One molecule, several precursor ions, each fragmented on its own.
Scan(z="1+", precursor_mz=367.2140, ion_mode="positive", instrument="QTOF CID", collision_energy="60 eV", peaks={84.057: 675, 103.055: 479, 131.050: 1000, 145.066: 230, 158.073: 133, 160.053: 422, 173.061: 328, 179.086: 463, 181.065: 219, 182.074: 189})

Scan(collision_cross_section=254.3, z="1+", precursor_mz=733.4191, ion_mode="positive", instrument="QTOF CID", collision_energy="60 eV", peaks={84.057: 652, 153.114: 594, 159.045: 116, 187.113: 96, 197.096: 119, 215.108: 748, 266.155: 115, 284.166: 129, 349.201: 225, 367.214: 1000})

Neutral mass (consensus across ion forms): 366.2067 from 367.2140 as [M+H]+, 366.2059 from 733.4191 as [2M+H]+
Anyone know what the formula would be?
C21H26N4O2
Give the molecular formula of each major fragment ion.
from the [M+H]+ precursor, 179.086 C14H11+; 160.053 C8H6N3O+; 131.050 C9H7O+; 103.055 C8H7+; 84.057 C3H6N3+
Which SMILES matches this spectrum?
Cn1cnnc1C1CCCN1C(=O)C1CC12CC(C)(C)Oc1ccccc12
